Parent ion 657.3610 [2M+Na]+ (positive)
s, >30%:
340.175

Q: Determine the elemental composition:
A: C16H23N5O2
Q: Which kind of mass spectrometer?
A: Bruker timsTOF Pro 2
Q: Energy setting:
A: 40 eV
Q: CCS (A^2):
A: 260.6
